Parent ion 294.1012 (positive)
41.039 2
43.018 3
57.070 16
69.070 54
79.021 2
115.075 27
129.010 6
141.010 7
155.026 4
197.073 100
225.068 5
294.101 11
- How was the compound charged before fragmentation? [M+H]+
- Formula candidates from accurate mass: C7H16ClN9S (+0.5 ppm), C6H18Cl2FN7O (+1.8 ppm), C11H19NO6S (+2.1 ppm), C14H16ClN3O2 (+2.8 ppm), C11H20Cl2F3N (+4.9 ppm); 18 CHNOPSFCl formulas within 5 ppm
- Chemical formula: C14H16ClN3O2
- Which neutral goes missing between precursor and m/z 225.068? C2H3N3
- Structurally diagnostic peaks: 57.070 = butyl cation
- What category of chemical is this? Benzenoids > Phenol ethers
- Known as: triadimefon
- SMILES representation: CC(C)(C)C(=O)C(Oc1ccc(Cl)cc1)n1cncn1
- MS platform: Orbitrap ID-X
- Energy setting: NCE 20%
